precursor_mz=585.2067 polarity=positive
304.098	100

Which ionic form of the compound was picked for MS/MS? [2M+Na]+. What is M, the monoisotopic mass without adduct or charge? 281.1086. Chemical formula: C14H19NO3S. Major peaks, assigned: 304.098 C14H19NNaO3S+. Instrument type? Bruker timsTOF Pro 2. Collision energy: 20 eV. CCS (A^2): 249.2.
